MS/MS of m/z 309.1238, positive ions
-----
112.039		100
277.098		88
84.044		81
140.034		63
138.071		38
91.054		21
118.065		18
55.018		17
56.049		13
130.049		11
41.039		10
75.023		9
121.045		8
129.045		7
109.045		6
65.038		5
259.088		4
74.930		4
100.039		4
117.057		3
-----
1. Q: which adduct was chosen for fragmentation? [M+H]+
2. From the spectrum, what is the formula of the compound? C15H17FN2O4
3. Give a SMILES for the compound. COC(CNC(=O)CN1C(=O)CCC1=O)c1cccc(F)c1
4. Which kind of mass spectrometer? Orbitrap ID-X, MSn scans merged into one pseudo-MS2
5. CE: NCE 15/20/40/60 merged
